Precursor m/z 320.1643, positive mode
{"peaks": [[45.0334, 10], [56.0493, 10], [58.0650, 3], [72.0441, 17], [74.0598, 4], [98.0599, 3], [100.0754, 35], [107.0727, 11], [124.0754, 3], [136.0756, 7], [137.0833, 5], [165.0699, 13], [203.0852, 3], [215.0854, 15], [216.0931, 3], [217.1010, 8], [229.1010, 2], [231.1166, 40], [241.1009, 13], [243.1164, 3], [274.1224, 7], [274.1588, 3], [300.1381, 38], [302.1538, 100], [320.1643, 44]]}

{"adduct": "[M+H]+", "neutral_mass": "319.1572", "candidate_formulas": "C11H19F2N7O2 (+0.6 ppm), C21H21NO2 (-0.6 ppm), C8H20F3N7O3 (-3.0 ppm), C16H24F3NS (-3.5 ppm), C9H24F2N5O3P (-4.6 ppm); 16 CHNOPSFCl formulas within 5 ppm", "formula": "C21H21NO2", "fragments": "302.1538 C21H20NO+; 100.0754 C5H10NO+; 72.0441 C3H6NO+", "instrument": "Orbitrap ID-X", "collision_energy": "NCE 20%"}
